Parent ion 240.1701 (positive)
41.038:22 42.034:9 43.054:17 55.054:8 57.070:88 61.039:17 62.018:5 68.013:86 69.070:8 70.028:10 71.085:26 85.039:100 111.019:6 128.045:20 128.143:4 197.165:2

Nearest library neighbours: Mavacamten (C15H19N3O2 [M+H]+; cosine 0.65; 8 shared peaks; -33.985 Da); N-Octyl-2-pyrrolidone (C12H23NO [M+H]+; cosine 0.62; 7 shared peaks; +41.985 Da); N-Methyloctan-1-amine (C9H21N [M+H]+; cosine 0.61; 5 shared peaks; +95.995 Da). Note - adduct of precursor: [M+H]+. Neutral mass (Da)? 239.1634. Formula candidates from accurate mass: C7H22ClN7 (+1.3 ppm), C12H21N3O2 (-2.3 ppm). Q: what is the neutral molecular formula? C12H21N3O2. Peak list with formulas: 128.045 C4H6N3O2+; 85.039 C3H5N2O+; 71.085 C5H11+; 57.070 C4H9+; 41.038 C3H5+. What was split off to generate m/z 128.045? C8H16. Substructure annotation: pyrimidine; long alkyl chain. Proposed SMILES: CCCCCCCCNc1cc(=O)[nH]c(=O)[nH]1. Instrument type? Orbitrap ID-X. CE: NCE 60.
